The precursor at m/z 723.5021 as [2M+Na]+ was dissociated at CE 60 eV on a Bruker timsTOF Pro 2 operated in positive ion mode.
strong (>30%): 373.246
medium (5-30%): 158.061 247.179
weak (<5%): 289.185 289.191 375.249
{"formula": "C20H34N2O3", "fragments": "373.246 C20H34N2NaO3+; 247.179 C15H23N2O+", "smiles": "C1CC(C2CCCCCN2C(C)=O)CCN1C(=O)CC1(O)CCCC1"}
